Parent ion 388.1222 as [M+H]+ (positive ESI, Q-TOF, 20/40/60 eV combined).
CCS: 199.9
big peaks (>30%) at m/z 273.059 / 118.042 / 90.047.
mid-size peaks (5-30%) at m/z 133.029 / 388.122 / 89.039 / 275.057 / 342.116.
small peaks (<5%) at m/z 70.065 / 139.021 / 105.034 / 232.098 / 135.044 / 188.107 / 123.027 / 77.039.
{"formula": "C20H21NO5S", "name": "(2R)-1-{4-[(4-methylbenzenesulfonyl)methyl]benzoyl}pyrrolidine-2-carboxylic acid", "smiles": "Cc1ccc(S(=O)(=O)Cc2ccc(C(=O)N3CCCC3C(=O)O)cc2)cc1"}
